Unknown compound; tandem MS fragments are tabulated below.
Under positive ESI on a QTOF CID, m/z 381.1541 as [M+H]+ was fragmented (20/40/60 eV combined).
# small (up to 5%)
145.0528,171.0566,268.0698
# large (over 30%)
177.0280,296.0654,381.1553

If [M+H]+ is correct, the neutral compound is 381.1541 - 1.0073 = 380.1468 Da.
formula_candidates=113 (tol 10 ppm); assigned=C18H19F3N4O2; error=+2.1 ppm; rdbe=10
Annotated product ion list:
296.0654 C13H9F3N3O2+, loss of piperidine (C5H11N)
268.0698 C12H9F3N3O+, loss of C6H11NO
177.0280 C6H4F3N2O+, loss of C12H16N2O
Result: N-[3-(piperidine-1-carbonyl)phenyl]-1-(2,2,2-trifluoroethyl)-1H-pyrazole-4-carboxamide | C18H19F3N4O2 | O=C(Nc1cccc(C(=O)N2CCCCC2)c1)c1cnn(CC(F)(F)F)c1
